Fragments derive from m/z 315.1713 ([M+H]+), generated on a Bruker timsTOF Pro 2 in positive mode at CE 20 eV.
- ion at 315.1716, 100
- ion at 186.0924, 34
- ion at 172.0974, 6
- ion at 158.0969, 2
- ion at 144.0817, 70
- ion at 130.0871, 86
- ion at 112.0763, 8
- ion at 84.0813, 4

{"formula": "C18H22N2O3", "smiles": "Cc1cccc2c(CCC(=O)N3CCC(C)(C(=O)O)C3)c[nH]c12"}
